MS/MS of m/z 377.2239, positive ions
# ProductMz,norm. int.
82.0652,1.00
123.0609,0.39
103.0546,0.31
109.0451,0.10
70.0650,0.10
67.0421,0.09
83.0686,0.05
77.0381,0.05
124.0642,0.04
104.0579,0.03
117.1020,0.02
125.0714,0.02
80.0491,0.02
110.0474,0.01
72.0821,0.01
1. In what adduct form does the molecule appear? [M+H]+
2. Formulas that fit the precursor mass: C21H29FN2O3 (+1.1 ppm), C16H32F4N2OS (-1.4 ppm), C20H34ClFO3 (-3.8 ppm), C21H32ClF3 (+5.7 ppm); 45 CHNOPSFCl formulas within 10 ppm
3. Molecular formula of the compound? C21H29FN2O3
4. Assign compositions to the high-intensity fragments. 123.0609 C8H8F+; 109.0451 C7H6F+; 103.0546 C8H7+; 82.0652 C5H8N+; 77.0381 C6H5+; 70.0650 C4H8N+; 67.0421 C4H5N+
5. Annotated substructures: amide, alcohol, benzene ring, pyrrolidine, aryl fluoride
6. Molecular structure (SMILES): CC(CC(=O)N1CCC(O)(CNC(=O)CC2(C)CC2)C1)c1cccc(F)c1
7. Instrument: Bruker timsTOF Pro 2
8. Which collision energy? 60 eV
9. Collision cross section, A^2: 185.3
